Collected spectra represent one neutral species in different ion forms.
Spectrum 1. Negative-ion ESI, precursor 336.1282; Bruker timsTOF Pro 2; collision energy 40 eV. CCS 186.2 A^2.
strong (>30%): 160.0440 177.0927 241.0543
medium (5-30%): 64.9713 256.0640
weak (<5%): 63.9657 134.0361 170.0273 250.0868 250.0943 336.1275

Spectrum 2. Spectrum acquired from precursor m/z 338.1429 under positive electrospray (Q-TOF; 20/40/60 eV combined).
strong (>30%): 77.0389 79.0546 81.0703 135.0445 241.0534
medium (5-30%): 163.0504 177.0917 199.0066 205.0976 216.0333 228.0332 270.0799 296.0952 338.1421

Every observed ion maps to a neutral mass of 337.1355 from 336.1282 as [M-H]-; 337.1356 from 338.1429 as [M+H]+.
{"formula": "C17H23NO4S", "fragments": "from the [M+H]+ precursor, 241.0534 C11H13O4S+; 135.0445 C8H7O2+; 81.0703 C6H9+; 79.0546 C6H7+; 77.0389 C6H5+", "smiles": "Cc1ccc(S(=O)(=O)NCC2CC=CC2)cc1C(=O)OC(C)C"}
